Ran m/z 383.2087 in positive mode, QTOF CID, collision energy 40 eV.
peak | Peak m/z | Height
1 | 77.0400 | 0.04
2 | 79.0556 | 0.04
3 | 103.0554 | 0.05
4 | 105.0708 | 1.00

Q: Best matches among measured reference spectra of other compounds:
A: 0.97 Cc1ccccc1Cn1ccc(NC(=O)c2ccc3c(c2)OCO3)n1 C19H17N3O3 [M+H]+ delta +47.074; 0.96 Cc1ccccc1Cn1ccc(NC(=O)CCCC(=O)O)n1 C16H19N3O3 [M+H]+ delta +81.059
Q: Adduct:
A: [M+H]+
Q: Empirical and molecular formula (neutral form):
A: C21H26N4O3
Q: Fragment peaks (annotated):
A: 105.0708 C8H9+, 103.0554 C8H7+, 79.0556 C6H7+, 77.0400 C6H5+
Q: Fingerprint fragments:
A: 77.0400 = phenyl
Q: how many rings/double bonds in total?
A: 11
Q: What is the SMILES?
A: Cc1ccccc1CN1CCOC(c2noc(C(C)c3c(C)noc3C)n2)C1
